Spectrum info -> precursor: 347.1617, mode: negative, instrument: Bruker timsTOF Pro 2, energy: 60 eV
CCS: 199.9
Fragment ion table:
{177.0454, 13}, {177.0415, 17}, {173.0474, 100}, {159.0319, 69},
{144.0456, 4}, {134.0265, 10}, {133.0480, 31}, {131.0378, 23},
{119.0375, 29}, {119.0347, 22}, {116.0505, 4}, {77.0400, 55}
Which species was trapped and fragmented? [M-H]-
Molecular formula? C18H24N2O5
Give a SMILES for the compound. c1(C(=O)O)ccc(C(=O)NC(CC(C)C)C(=O)N2CCOCC2)cc1
